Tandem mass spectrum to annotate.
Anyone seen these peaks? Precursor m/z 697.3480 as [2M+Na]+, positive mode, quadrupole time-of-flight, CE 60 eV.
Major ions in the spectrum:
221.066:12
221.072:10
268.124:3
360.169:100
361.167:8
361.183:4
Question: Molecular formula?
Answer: C20H23N3O2
Question: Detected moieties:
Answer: amide; aniline nitrogen; benzene ring; pyridine; piperidine
Question: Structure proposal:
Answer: O=C(C1CN(Cc2ccccn2)c2ccccc2O1)N1CCCCC1
